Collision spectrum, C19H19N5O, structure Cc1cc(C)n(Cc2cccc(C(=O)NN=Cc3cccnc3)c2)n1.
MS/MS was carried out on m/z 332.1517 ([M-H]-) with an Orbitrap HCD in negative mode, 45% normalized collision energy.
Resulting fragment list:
above 30% of base peak: 95.0608 41.9980 210.1027 304.1444
5-30%: 118.0292 116.0499 332.1504 209.0836 102.0343 208.0758 228.1131
below 5%: 185.1073 81.0451 302.1289 103.0296 92.0499
